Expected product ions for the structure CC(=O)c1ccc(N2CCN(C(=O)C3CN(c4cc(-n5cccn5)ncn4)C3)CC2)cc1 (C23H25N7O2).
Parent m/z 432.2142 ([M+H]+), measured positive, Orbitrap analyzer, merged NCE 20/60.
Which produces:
m/z 432.2139 I 100 / m/z 174.0773 I 49 / m/z 205.1334 I 22 / m/z 70.0649 I 10 / m/z 174.0917 I 7 / m/z 163.1228 I 6 / m/z 217.1336 I 6 / m/z 55.0177 I 6 / m/z 216.1018 I 4 / m/z 162.0911 I 3 / m/z 202.1100 I 3 / m/z 390.2039 I 3
